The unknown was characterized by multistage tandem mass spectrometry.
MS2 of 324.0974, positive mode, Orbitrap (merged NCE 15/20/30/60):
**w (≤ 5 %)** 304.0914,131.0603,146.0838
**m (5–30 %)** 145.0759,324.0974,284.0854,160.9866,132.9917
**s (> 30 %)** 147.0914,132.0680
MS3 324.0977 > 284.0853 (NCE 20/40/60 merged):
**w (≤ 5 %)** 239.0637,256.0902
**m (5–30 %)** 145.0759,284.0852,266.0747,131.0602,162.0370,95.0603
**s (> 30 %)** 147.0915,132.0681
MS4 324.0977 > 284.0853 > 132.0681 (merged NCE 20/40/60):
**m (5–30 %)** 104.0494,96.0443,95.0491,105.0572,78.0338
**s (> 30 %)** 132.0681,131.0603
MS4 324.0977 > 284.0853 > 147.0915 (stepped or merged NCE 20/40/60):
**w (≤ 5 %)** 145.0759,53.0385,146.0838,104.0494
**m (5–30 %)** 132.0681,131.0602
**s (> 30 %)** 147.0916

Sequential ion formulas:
C15H16F2N3OS+ -(F2H2)-> C15H14N3OS+ -(C7H6NOS)-> C8H8N2+
C15H16F2N3OS+ -(F2H2)-> C15H14N3OS+ -(C6H3NOS)-> C9H11N2+
Which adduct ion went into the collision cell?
[M+H]+
Which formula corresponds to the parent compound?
C15H15F2N3OS
What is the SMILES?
O=C(NC(c1nccc(C)n1)C1CC1)c1ccsc1C(F)F
